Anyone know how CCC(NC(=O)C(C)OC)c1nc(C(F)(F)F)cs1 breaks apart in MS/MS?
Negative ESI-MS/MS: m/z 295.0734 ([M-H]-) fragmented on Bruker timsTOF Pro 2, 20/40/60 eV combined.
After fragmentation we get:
Major [> 30 %]: [151.979 81.976]
Moderate [5–30 %]: [295.073 131.971]
Minor [≤ 5 %]: [131.975]
CCS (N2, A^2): 161.1
